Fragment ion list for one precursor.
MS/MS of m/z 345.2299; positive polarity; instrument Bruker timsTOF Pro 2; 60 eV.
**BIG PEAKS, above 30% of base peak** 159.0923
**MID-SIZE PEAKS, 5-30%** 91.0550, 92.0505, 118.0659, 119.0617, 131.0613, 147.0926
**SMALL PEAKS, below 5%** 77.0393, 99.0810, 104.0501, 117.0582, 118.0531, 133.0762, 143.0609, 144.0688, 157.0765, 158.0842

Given [M+H]+, one obtains M = 345.2299 - 1.0073 = 344.2226 Da.
formula_candidates=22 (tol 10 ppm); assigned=C19H28N4O2; error=+4.1 ppm; rdbe=8
Fragments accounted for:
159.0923 C10H11N2+, loss of C9H18N2O2
147.0926 C9H11N2+, loss of C10H18N2O2
131.0613 C8H7N2+, loss of C11H22N2O2
119.0617 C7H7N2+, loss of C12H22N2O2
118.0659 C8H8N+, loss of C11H21N3O2
104.0501 C7H6N+, loss of C12H23N3O2
92.0505 C6H6N+, loss of C13H23N3O2
What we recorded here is N-({[(1-ethyl-1H-1,3-benzodiazol-2-yl)methyl](methyl)carbamoyl}methyl)-3,3-dimethylbutanamide, with formula C19H28N4O2 and SMILES CCn1c(CN(C)C(=O)CNC(=O)CC(C)(C)C)nc2ccccc21.
